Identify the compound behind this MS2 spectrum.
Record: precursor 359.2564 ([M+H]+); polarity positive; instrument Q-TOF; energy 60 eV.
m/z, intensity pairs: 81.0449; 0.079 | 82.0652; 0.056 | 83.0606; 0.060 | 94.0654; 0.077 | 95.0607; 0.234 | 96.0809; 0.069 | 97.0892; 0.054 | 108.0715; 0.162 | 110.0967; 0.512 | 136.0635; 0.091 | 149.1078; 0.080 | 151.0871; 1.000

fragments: 151.0871 C8H11N2O+; 149.1078 C9H13N2+; 110.0967 C7H12N+; 95.0607 C5H7N2+; 81.0449 C4H5N2+
formula: C19H30N6O
rdbe: 8
groups: amide, tertiary amine, piperidine, pyrazole
smiles: n1ccc(C2C(CNC(=O)c3cc(C(C)C)nn3C)CCCN2C)n1C
